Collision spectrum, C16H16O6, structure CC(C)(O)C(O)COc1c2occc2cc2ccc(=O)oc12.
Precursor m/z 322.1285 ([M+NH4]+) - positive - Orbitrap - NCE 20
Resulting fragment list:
203.0337:100[C11H7O4+] 269.0808:63[C16H13O4+] 287.0912:48[C16H15O5+] 85.0646:13[C5H9O+] 241.0858:10[C15H13O3+] 201.0181:4[C11H5O4+] 67.0541:4[C5H7+] 227.0702:3[C14H11O3+] 199.0750:2
